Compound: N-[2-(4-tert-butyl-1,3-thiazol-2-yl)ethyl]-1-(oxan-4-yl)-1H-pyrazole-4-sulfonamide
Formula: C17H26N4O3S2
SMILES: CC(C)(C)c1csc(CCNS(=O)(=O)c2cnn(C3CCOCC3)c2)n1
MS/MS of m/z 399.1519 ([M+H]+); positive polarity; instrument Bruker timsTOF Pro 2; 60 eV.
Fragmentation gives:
strong (>30%): 130.991 [C3H3N2O2S+] 153.061 [C8H11NS+] 155.076 156.084 [C8H14NS+] 168.085 [C9H14NS+]
medium (5-30%): 67.055 [C5H7+] 81.045 [C4H5N2+] 83.049 [C5H7O+] 85.065 [C5H9O+] 95.061 [C5H7N2+] 112.022 [C5H6NS+] 121.076 [C7H9N2+] 140.053 [C7H10NS+] 141.061 [C7H11NS+] 152.053 [C8H10NS+] 215.050
